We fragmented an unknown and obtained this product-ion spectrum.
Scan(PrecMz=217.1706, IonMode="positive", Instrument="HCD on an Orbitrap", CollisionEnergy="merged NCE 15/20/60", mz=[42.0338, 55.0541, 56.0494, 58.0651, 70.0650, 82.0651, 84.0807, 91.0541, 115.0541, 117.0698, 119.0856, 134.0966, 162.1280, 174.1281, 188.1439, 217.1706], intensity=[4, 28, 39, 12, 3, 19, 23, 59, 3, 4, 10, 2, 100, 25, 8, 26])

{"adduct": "[M+H]+", "formula": "C14H20N2", "smiles": "c1ccc(C2CC2NC2CCNCC2)cc1", "name": "GSK-LSD1"}
